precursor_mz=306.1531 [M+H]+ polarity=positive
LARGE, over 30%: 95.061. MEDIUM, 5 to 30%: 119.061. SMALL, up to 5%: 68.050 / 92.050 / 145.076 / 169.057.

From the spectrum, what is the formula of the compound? C15H17F2N5
Single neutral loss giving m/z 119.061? C8H11F2N3
Suggested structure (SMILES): CC(NCc1cnn(C)c1)c1nc2ccccc2n1C(F)F
Which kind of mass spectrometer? Bruker timsTOF Pro 2
Collision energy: 60 eV
CCS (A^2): 164.4
